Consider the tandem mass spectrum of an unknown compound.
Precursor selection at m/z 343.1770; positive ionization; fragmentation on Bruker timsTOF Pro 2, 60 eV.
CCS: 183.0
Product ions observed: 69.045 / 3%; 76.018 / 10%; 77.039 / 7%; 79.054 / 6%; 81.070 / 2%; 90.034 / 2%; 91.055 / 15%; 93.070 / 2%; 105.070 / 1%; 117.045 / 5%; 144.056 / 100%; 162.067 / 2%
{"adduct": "[M+H]+", "formula": "C18H22N4O3", "smiles": "C12(CCOCC1)CCC(CNC(=O)c1cc(-n3cccn3)ccn1)O2"}
